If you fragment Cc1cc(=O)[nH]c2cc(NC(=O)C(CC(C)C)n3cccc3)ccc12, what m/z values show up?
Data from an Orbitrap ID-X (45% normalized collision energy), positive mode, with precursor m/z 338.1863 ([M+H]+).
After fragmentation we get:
tall (over 30%): [80.0490 [C5H6N+], 94.0646 [C6H8N+], 136.1116 [C9H14N+]]
medium (5 to 30%): [175.0862 [C10H11N2O+], 201.0653 [C11H9N2O2+]]
short (up to 5%): [149.0592, 243.1489 [C15H19N2O+]]
